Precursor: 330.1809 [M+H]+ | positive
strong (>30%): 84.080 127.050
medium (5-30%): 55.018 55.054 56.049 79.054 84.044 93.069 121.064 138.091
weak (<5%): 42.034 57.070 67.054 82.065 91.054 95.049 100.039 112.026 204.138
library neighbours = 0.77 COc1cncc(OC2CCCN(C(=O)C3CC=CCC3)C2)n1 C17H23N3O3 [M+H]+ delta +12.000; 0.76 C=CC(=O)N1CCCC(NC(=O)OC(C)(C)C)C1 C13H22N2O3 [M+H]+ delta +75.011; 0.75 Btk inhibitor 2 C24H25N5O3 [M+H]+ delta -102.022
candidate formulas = C16H25F2N3S (-0.3 ppm), C15H27ClF3NO (+0.9 ppm), C18H23N3O3 (-1.0 ppm), C10H27N5O5S (+1.0 ppm); 17 CHNOPSFCl formulas within 5 ppm
formula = C18H23N3O3
precursor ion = C18H24N3O3+
fragments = 138.091 C8H12NO+; 127.050 C5H7N2O2+; 84.080 C5H10N+
diagnostic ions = 84.080 = tetrahydropyridinium (piperidine type)
smiles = COc1cnc(OC2CCN(C(=O)C3CC4C=CC3C4)CC2)nc1
instrument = Orbitrap ID-X
collision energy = NCE 60
